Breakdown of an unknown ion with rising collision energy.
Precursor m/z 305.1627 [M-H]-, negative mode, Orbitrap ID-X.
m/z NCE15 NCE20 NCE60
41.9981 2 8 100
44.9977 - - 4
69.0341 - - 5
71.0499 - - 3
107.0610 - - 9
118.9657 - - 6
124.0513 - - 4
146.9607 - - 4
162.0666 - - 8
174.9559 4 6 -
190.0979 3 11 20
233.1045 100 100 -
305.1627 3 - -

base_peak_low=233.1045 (C11H13N4O2-); base_peak_high=41.9981 (CNO-)
1. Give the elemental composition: C15H22N4O3
2. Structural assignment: Cc1cc(=O)[nH]c(N2CCCC(NC(=O)OCC3CC3)C2)n1
